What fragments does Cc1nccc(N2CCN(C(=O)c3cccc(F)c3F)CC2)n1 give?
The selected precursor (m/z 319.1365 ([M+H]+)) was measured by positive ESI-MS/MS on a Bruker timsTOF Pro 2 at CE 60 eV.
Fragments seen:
95.061  53 / 109.077  26
113.020  327 "C6H3F2+" / 136.088  28
141.016  1000 "C7H3F2O+" / 146.041  62
190.067  24 "C11H9FNO+" / 210.073  35 "C11H10F2NO+"
CCS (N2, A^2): 173.3
